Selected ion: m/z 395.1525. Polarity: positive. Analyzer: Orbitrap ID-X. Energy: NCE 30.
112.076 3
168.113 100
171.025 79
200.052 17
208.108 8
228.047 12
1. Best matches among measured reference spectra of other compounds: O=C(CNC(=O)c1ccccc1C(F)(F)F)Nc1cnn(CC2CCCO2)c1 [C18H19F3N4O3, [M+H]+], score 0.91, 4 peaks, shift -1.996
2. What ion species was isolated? [M+H]+
3. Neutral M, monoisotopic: 394.1453
4. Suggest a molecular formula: C18H20F2N4O4
5. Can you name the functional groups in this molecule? amide; benzene ring; piperidine
6. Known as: 2-(difluoromethoxy)-N-{2-[4-(3-methyl-1,2,4-oxadiazol-5-yl)piperidin-1-yl]-2-oxoethyl}benzamide
7. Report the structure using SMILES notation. Cc1noc(C2CCN(C(=O)CNC(=O)c3ccccc3OC(F)F)CC2)n1
